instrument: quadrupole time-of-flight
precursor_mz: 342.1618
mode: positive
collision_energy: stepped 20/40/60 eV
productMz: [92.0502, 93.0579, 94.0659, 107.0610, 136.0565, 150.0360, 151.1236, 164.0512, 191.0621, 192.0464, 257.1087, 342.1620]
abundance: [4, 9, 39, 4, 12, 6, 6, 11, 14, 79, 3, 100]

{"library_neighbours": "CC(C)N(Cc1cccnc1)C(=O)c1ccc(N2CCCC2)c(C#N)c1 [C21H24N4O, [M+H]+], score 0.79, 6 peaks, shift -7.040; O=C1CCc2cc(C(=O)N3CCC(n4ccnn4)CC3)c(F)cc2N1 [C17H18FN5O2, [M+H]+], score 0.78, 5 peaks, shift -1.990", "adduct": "[M+H]+", "formula": "C19H20FN3O2", "fragments": "257.1087 C15H14FN2O+; 192.0464 C10H7FNO2+; 191.0621 C10H8FN2O+; 164.0512 C9H7FNO+; 150.0360 C8H5FNO+; 136.0565 C8H7FN+", "smiles": "CC(C)N(Cc1cccnc1)C(=O)c1cc2c(cc1F)NC(=O)CC2"}
